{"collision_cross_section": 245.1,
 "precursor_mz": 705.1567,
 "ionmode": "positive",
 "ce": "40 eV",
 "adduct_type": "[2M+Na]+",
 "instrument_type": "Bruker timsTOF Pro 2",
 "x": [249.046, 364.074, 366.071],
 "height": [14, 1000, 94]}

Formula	C17H15N3O3S
Smiles	COC(=O)NCC(=O)Nc1nc(-c2ccc3ccccc3c2)cs1
